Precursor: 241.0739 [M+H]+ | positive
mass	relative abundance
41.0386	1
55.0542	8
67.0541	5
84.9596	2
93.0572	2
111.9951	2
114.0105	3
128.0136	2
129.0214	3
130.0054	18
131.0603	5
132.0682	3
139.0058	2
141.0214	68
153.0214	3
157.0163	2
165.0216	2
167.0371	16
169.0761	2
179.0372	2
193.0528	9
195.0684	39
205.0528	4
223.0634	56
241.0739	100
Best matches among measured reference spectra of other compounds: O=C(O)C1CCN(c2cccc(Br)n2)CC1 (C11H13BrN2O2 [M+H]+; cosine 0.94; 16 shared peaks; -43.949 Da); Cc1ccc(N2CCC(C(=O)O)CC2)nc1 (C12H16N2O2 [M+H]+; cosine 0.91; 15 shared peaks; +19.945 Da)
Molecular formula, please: C11H13ClN2O2
Main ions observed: 223.0634 C11H12ClN2O+; 195.0684 C10H12ClN2+; 193.0528 C10H10ClN2+; 167.0371 C8H8ClN2+; 141.0214 C6H6ClN2+
Degree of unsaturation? 6
Propose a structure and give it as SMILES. O=C(O)C1CCN(c2ccc(Cl)cn2)CC1
Instrument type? Orbitrap ID-X
Collision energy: stepped or merged NCE 20/30/60
